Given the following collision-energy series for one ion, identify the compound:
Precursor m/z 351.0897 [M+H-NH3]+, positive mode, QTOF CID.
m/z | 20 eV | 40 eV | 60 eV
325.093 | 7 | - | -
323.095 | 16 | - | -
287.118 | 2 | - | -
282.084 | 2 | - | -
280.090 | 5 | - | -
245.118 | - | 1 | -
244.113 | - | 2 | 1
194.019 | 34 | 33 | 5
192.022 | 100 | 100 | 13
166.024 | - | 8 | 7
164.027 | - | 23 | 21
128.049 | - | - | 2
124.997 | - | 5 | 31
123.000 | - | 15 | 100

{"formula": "C20H18ClN3O2", "smiles": "C1(C(N)=O)Cc2ccccc2CN1C(=O)c1c(Cl)c2ccccc2n1C"}
